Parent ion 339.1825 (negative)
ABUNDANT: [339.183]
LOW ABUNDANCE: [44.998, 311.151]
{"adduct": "[M-H]-", "formula": "C19H24N4O2", "smiles": "CCOc1ccccc1C(=O)N1CCC(c2nc(C3CC3)n[nH]2)CC1", "name": "4-(5-CYCLOPROPYL-4H-1,2,4-TRIAZOL-3-YL)-1-(2-ETHOXYBENZOYL)PIPERIDINE", "instrument": "Orbitrap ID-X", "collision_energy": "20% (normalized)"}
